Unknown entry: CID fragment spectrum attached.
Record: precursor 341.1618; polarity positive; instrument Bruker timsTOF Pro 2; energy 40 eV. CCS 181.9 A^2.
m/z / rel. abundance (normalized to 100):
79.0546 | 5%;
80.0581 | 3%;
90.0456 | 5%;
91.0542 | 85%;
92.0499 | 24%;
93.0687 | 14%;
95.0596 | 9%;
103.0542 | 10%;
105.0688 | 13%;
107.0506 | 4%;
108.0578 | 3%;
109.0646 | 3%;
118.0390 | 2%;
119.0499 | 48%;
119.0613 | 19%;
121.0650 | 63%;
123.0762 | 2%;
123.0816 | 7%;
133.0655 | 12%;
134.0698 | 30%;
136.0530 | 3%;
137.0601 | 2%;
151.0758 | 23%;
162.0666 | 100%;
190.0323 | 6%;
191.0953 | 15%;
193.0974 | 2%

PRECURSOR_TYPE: [M+H]+
exact_mass_neutral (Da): 340.1535
Which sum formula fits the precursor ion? C18H21N4O3+
What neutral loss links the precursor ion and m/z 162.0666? C10H13NO2
Diagnostic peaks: 91.0542 = benzyl/tropylium
So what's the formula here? C18H20N4O3
Any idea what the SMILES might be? COc1ccccc1C(CO)NCc1nc(-c2cc(C)ccn2)no1
